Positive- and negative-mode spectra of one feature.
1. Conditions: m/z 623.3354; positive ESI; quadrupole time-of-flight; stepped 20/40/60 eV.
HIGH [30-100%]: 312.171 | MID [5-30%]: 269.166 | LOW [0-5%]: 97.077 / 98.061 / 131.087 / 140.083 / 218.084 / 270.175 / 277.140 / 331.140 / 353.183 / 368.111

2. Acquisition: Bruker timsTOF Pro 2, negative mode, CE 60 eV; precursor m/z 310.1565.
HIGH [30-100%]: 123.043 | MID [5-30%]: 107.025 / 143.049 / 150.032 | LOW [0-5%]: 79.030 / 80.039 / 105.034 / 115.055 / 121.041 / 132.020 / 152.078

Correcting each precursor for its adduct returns 311.1641 from 623.3354 as [2M+H]+, 311.1638 from 310.1565 as [M-H]-.
Elemental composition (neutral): C18H21N3O2. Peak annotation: from the [2M+H]+ precursor, 312.171 C18H22N3O2+; 269.166 C17H21N2O+. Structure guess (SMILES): N(C(=O)CC1CCCc2ccccc21)c1cc(C(N)=O)n(C)c1.
